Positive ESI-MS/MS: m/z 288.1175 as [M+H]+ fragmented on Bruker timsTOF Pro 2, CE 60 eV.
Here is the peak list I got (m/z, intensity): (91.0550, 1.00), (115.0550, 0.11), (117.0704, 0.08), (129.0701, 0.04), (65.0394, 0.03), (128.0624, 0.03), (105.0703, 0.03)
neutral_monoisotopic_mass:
287.1092
Determine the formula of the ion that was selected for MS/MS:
C15H18N3OS+
Main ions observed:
129.0701 C10H9+, 117.0704 C9H9+, 115.0550 C9H7+, 91.0550 C7H7+, 65.0394 C5H5+
Annotation, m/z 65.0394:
C5H5+
Going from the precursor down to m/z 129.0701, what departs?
C5H9N3OS
Characteristic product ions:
91.0550 = benzyl/tropylium
Formula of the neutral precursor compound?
C15H17N3OS
How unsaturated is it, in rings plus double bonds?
9
What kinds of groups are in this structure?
amide; benzene ring; piperidine
Structure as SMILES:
O=C(c1cnns1)N1CCC(Cc2ccccc2)CC1
